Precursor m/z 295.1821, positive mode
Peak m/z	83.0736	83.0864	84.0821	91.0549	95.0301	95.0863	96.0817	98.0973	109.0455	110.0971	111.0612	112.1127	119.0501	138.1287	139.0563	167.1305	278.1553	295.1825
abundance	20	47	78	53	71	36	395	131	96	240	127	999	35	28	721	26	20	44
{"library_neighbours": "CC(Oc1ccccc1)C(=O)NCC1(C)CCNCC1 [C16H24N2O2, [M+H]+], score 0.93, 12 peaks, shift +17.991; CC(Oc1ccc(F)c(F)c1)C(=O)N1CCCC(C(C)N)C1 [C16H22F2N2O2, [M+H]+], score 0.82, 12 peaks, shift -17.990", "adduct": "[M+H]+", "formula": "C16H23FN2O2", "groups": "amide, secondary amine, benzene ring, piperidine, aryl fluoride", "smiles": "CC(Oc1cccc(F)c1)C(=O)NCC1(C)CCNCC1", "instrument": "Bruker timsTOF Pro 2", "collision_energy": "40 eV", "ccs": "171.7"}
